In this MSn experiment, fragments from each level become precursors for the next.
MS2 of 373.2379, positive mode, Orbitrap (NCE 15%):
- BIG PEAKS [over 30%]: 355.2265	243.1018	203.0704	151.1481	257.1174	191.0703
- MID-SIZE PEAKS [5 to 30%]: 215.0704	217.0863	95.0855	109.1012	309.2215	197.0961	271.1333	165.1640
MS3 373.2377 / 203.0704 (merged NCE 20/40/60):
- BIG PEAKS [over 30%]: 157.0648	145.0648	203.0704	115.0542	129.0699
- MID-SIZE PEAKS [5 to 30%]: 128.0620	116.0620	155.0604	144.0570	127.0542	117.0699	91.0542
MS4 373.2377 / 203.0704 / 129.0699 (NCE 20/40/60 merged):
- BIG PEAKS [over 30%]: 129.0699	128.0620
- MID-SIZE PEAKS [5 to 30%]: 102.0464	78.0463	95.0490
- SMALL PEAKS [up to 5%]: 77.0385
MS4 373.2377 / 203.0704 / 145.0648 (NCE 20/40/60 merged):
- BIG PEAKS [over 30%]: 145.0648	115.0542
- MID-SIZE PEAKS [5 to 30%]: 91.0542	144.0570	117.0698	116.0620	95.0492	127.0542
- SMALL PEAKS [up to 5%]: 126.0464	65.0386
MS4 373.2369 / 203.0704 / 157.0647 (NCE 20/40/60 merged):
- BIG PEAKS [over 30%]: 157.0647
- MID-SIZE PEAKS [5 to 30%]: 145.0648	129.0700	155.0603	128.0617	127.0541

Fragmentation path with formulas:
C23H33O4+, minus C11H22O gives C12H11O3+, minus C2H2O3 gives C10H9+
C23H33O4+, minus C11H22O gives C12H11O3+, minus C2H2O2 gives C10H9O+
C23H33O4+, minus C11H22O gives C12H11O3+, minus CH2O2 gives C11H9O+
Which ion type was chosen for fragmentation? [M+H-H2O]+. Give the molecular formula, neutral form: C23H34O5. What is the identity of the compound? Treprostinil. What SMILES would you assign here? CCCCCC(O)CCC1C(O)CC2Cc3c(cccc3OCC(=O)O)CC21.
